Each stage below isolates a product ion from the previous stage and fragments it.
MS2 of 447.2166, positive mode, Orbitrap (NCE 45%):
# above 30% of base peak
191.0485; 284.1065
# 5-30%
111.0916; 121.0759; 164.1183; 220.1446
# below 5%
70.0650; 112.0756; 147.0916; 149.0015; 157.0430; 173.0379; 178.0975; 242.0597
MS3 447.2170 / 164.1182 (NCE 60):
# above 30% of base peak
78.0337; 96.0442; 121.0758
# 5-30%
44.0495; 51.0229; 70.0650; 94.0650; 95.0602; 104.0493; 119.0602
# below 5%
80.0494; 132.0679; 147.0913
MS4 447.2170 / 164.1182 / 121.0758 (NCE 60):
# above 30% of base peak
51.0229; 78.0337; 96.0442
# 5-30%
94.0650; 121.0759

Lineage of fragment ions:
C21H31N6O3S+, minus C12H17N3O3S gives C9H14N3+, minus C2H5N gives C7H9N2+
{"adduct": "[M+H]+", "formula": "C21H30N6O3S", "name": "1-(1-{[1-(PROPAN-2-YL)-1H-IMIDAZOL-4-YL]SULFONYL}PIPERIDINE-3-CARBONYL)-4-(PYRIDIN-2-YL)PIPERAZINE", "smiles": "CC(C)n1cnc(S(=O)(=O)N2CCCC(C(=O)N3CCN(c4ccccn4)CC3)C2)c1"}
